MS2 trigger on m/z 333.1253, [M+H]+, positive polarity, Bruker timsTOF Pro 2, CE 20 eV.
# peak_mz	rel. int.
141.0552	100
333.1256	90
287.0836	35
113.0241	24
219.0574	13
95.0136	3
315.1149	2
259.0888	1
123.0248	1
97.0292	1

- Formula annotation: C17H17FN2O4
- Anyone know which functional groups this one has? ester; amide; benzene ring; aryl fluoride
- Proposed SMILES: C1(C(=O)Nc2noc(-c3ccccc3F)c2C)(C(=O)OCC)CC1
